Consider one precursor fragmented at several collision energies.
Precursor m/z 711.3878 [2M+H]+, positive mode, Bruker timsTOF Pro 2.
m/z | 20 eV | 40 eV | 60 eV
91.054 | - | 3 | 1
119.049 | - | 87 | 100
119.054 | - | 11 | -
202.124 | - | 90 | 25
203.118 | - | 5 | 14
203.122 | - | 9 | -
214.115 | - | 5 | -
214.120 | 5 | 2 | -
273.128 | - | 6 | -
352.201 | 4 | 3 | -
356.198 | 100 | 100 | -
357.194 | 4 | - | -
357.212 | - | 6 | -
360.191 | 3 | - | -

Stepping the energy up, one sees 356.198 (C20H26N3O3+) lose its lead to 119.049 (C8H7O+).
formula: C20H25N3O3
smiles: C1(c2nnc(C3CCCCN3C(=O)c3cccc(C)c3)o2)CCOCC1
name: 1-(3-methylbenzoyl)-2-[5-(oxan-4-yl)-1,3,4-oxadiazol-2-yl]piperidine
